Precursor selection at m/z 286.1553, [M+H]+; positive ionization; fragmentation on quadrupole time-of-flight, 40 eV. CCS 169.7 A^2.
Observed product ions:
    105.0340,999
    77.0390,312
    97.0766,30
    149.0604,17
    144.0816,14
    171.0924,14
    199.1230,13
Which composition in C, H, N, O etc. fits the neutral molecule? C16H19N3O2. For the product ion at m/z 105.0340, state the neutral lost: C9H15N3O. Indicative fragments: 105.0340 = benzoyl, 77.0390 = phenyl. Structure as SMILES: CCn1cc(C2CN(C(=O)c3ccccc3)CCO2)cn1.
